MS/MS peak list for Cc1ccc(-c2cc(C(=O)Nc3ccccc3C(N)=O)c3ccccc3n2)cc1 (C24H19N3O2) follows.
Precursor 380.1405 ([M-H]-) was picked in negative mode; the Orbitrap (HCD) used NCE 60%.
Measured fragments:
big peaks (over 30%):
41.9983 161.0358 218.0979 362.1313
mid-size peaks (5 to 30%):
92.0505 117.0458 217.0900
small peaks (up to 5%):
143.0253
